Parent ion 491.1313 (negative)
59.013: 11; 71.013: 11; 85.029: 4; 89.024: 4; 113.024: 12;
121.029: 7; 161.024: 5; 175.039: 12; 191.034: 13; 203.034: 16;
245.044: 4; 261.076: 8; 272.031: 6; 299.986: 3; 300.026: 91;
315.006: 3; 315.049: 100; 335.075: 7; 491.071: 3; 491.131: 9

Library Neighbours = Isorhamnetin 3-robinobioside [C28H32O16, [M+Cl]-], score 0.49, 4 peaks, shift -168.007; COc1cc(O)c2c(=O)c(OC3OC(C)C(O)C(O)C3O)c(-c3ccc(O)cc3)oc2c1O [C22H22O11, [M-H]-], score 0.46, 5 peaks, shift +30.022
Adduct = [M+Cl]-
Formula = C21H28O11
Fragments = 203.034 C11H7O4-, 175.039 C10H7O3-, 113.024 C5H5O3-, 71.013 C3H3O2-, 59.013 C2H3O2-
Class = Fatty acyl glycosides
Smiles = COc1cc2oc(=O)ccc2cc1C(OC1OC(CO)C(O)C(O)C1O)C(O)C(C)(C)O
Instrument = Orbitrap ID-X
Collision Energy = stepped or merged NCE 20/30/60
